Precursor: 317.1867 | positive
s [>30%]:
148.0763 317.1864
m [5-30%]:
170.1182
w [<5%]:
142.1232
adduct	[M+H]+
neutral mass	316.1787
candidate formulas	C18H24N2O3 (+2.3 ppm), C13H25ClN6O (+5.0 ppm), C18H27ClF2 (+7.9 ppm), C15H25F5O (-9.9 ppm); 24 CHNOPSFCl formulas within 10 ppm
formula	C18H24N2O3
fragments	170.1182 C9H16NO2+, 148.0763 C9H10NO+
smiles	O=C(C1NCCOc2ccccc21)N1CCC2(CCOCC2)C1
instrument	Bruker timsTOF Pro 2
collision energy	20 eV
ccs	174.0
